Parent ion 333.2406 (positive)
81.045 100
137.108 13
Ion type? [M+H]+. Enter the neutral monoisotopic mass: 332.2325. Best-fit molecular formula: C17H28N6O. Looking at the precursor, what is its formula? C17H29N6O+. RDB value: 7. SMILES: Cn1cnnc1CC1(O)CCCN(Cc2cnn(C(C)(C)C)c2)C1. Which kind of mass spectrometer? Bruker timsTOF Pro 2. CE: 40 eV. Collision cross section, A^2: 182.6.
